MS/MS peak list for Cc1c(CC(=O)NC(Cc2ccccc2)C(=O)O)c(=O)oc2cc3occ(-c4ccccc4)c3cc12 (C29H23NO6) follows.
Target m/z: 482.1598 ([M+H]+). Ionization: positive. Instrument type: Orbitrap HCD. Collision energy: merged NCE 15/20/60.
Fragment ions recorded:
202.0780:6 205.1014:4 215.0858:2 233.0964:5[C17H13O+] 261.0911:25[C18H13O2+] 289.0862:91[C19H13O3+] 317.0808:100[C20H13O4+]
